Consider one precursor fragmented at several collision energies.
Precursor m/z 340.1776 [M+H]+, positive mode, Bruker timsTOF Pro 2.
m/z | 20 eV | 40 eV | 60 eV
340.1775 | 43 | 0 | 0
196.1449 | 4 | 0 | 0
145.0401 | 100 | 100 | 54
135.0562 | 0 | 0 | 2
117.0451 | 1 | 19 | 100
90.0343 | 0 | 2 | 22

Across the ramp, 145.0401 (C8H5N2O+) is the base peak at the low end and 117.0451 (C7H5N2+) at the high end.
{"fragments": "145.0401 C8H5N2O+, 117.0451 C7H5N2+, 90.0343 C6H4N+", "formula": "C18H21N5O2", "smiles": "COCC1CN(C(=O)c2ccc3[nH]cnc3c2)CC1c1cnn(C)c1"}
